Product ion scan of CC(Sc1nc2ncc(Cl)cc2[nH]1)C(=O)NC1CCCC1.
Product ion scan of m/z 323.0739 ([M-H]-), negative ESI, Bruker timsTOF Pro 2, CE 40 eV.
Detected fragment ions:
DOMINANT, >30% at m/z 183.9742 [C6H3ClN3S-] 182.9667.
INTERMEDIATE, 5-30% at m/z 235.0763 152.0026 [C6H3ClN3-] 209.9905 [C8H5ClN3S-] 167.0132 166.0050 237.9852 [C9H5ClN3OS-].
MINOR, <5% at m/z 167.9969 116.0248 [C6H2N3-] 178.0172.
Ion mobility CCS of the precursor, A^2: 173.0
